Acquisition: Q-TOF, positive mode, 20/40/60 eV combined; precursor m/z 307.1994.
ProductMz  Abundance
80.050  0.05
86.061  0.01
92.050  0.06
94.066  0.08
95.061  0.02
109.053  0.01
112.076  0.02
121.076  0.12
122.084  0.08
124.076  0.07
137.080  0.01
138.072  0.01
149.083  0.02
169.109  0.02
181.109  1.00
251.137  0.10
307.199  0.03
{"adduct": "[M+H]+", "formula": "C13H22N8O", "smiles": "COC1CN(Cc2nnnn2C(C)(C)C)CC1c1c[nH]nn1", "name": "1-tert-butyl-5-{[(3S,4S)-3-methoxy-4-(1H-1,2,3-triazol-4-yl)pyrrolidin-1-yl]methyl}-1H-1,2,3,4-tetrazole"}
